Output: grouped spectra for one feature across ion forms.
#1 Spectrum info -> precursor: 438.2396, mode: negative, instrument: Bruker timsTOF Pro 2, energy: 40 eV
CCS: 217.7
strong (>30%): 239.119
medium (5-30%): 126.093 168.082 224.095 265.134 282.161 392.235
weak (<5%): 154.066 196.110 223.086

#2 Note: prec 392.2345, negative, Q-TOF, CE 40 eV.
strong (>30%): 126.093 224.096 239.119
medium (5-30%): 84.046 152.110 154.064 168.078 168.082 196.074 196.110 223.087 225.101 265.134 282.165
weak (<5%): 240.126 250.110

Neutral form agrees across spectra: 393.2414 from 438.2396 as [M+HCOO]-; 393.2418 from 392.2345 as [M-H]-.
What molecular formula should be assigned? C24H31N3O2. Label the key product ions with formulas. from the [M-H]- precursor, 239.119 C15H15N2O-; 224.096 C14H12N2O-; 168.082 C12H10N-; 154.064 C11H8N-; 126.093 C7H12NO-. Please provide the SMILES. CC(CC(=O)NC(C)c1ccc(-c2ccncc2)cc1)NC(=O)C1CCCCC1.
